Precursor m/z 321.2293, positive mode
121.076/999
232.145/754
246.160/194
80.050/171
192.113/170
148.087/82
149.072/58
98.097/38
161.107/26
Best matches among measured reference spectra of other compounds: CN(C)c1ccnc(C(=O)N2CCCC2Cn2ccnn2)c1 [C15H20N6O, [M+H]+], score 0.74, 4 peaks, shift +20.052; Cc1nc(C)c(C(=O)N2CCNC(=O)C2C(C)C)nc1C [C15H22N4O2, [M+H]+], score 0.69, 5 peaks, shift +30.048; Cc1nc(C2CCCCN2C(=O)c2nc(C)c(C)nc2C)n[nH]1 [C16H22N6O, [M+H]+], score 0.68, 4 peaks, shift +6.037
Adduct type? [M+H]+
Formulas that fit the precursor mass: C10H28N10S (+0.3 ppm), C17H28N4O2 (+2.5 ppm), C17H36OS2 (+4.0 ppm), C10H25FN10O (+7.3 ppm), C12H26F2N8 (-8.8 ppm); 11 CHNOPSFCl formulas within 10 ppm
Which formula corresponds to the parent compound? C17H28N4O2
Compute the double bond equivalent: 6
Translate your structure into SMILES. n1c(C)c(C)nc(C(=O)N2CCN(CC(C)(C)O)C(C)C2)c1C
MS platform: Bruker timsTOF Pro 2
CE: 40 eV
